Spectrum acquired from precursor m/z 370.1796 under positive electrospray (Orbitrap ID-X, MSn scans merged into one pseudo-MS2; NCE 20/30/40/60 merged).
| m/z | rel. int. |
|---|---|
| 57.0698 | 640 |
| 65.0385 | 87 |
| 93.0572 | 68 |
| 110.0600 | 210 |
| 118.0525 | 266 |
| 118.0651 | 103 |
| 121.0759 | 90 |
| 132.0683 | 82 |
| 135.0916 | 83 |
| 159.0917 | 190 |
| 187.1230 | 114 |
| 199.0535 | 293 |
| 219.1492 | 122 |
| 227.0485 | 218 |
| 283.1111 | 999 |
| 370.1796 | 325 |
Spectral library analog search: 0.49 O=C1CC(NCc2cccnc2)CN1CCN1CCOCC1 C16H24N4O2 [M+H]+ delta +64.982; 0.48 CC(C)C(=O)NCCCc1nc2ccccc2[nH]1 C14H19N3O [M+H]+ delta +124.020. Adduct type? [M+H]+. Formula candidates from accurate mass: C17H27N3O4S (+0.3 ppm), C12H25ClF5N5 (+1.2 ppm), C18H23N7S (-3.4 ppm), C15H32NO5PS (-4.2 ppm), C22H24FNO3 (-4.6 ppm); 34 CHNOPSFCl formulas within 5 ppm. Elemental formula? C17H27N3O4S. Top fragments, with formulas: 283.1111 C13H19N2O3S+, 199.0535 C8H11N2O2S+, 57.0698 C4H9+. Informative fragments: 57.0698 = butyl cation. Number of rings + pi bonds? 6. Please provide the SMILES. CC(C)(C)C(=O)N(CCS(=O)(=O)N1CCOCC1)Cc1ccccn1.
